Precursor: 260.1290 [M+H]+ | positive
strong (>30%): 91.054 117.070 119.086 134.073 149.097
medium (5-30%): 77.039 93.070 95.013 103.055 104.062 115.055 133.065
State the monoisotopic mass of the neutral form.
259.1208
Which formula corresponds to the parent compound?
C15H17NO3
Hydrogen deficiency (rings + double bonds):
8
Assigned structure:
Cc1ccc(OC)c(CCNC(=O)c2ccco2)c1
Which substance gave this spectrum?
N-[2-(2-methoxy-5-methylphenyl)ethyl]furan-2-carboxamide
Which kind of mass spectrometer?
Bruker timsTOF Pro 2
Which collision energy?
40 eV
Collision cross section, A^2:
156.6
